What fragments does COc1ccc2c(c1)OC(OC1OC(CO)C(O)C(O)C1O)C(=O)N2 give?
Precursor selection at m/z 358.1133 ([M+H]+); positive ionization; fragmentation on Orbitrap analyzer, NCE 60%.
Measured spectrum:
mz,intensity,formula
85.0283,2,C4H5O2+
95.0490,15,C6H7O+
107.0363,3,C6H5NO+
122.0601,12,C7H8NO+
135.0316,13,C7H5NO2+
141.0549,3,C7H9O3+
150.0551,100,C8H8NO2+
178.0503,20,C9H8NO3+
